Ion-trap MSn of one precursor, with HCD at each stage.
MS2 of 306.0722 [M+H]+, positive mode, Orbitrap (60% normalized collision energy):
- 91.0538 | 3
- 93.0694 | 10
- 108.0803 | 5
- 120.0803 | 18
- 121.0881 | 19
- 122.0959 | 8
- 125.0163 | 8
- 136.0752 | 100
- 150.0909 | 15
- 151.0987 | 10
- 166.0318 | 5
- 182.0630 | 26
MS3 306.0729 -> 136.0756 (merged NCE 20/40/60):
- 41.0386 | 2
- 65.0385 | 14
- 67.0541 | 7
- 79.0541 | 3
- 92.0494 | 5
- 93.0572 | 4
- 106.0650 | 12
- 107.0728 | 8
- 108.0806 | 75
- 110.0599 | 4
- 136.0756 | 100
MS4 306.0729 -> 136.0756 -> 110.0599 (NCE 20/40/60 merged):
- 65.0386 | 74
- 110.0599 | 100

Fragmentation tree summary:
C14H16N3OS2+ -(C6H6N2S2)-> C8H10NO+ -(C2H2)-> C6H8NO+
formula	C14H15N3OS2
smiles	O(C)c1c(C)cnc(CSc2nc3sccc3[nH]2)c1C
